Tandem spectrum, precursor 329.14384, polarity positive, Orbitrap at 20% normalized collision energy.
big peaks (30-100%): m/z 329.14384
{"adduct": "[M+H]+", "formula": "C14H21FN4O2S", "smiles": "CN(C1CCN(c2ncnc(C3CC3)c2F)CC1)S(C)(=O)=O"}
